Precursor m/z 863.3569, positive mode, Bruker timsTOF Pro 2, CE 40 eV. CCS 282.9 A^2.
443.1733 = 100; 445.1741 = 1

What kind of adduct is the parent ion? [2M+Na]+. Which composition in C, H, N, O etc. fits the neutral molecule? C20H28N4O4S.
